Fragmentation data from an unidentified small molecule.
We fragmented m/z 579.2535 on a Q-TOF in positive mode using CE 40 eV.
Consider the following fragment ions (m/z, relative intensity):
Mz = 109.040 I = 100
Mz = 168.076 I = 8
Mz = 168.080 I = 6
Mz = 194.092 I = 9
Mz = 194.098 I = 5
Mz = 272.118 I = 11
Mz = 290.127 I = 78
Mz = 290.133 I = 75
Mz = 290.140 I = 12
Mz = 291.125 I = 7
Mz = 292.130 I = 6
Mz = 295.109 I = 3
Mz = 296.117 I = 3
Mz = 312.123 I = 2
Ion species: [2M+H]+
Theoretical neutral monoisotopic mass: 289.1227
Calculated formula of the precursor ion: C30H33F2N6O4+
Annotate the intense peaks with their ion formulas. 194.092 C9H12N3O2+, 168.076 C7H10N3O2+, 109.040 C5H5N2O+
Fragment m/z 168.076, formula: C7H10N3O2+
State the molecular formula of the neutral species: C15H16FN3O2
RDBE: 9
Which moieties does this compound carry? amide, alcohol, benzene ring, pyrrolidine, pyrazole, aryl fluoride
Predicted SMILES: Cn1cc(C(=O)N2CC(O)CC2c2ccc(F)cc2)cn1
